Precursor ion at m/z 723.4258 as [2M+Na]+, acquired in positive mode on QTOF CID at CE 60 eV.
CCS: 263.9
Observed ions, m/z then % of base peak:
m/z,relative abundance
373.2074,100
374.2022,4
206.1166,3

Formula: C17H29F3N2O2
Rdbe: 3
Groups: methoxy; urea; pyrrolidine; trifluoromethyl
Smiles: COCCC1(CNC(=O)N2CCC(C(F)(F)F)C2(C)C)CCCC1
